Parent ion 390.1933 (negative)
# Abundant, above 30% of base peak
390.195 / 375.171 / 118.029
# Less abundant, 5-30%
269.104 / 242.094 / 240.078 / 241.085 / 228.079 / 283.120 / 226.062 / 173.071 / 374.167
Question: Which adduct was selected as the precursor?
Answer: [M-H]-
Question: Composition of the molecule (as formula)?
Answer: C22H25N5O2
Question: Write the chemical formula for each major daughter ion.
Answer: 375.171 C21H21N5O2-; 283.120 C15H15N4O2-; 269.104 C14H13N4O2-; 242.094 C13H12N3O2-; 241.085 C13H11N3O2-; 240.078 C13H10N3O2-; 228.079 C12H10N3O2-; 226.062 C12H8N3O2-
Question: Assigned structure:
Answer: COc1ccccc1-c1cc(C(=O)N2CCN(C(C)c3cccnc3)CC2)[nH]n1
Question: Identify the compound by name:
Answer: 1-[3-(2-methoxyphenyl)-1H-pyrazole-5-carbonyl]-4-[1-(pyridin-3-yl)ethyl]piperazine
Question: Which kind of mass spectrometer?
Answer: Bruker timsTOF Pro 2
Question: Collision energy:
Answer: 40 eV
Question: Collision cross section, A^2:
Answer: 209.4
